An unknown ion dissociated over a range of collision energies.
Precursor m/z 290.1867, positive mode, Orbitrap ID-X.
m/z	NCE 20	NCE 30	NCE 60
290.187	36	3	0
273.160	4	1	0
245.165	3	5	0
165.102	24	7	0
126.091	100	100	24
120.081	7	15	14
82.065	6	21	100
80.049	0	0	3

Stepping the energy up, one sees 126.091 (C7H12NO+) lose its lead to 82.065 (C5H8N+).
Which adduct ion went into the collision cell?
[M+H]+
Fragment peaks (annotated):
165.102 C9H13N2O+; 126.091 C7H12NO+; 120.081 C8H10N+; 82.065 C5H8N+
Provide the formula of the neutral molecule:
C16H23N3O2
Resolved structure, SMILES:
NC(=O)C(Cc1ccccc1)NC(=O)CCC1CCNC1
